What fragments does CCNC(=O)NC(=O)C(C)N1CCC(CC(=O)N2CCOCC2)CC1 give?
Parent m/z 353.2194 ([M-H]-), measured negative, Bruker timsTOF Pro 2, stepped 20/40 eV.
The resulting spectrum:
S (over 30%): [213.1244	353.2206]
M (5 to 30%): [282.1861	283.1824]
W (up to 5%): [80.0268	177.1028]
Ion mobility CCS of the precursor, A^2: 185.8
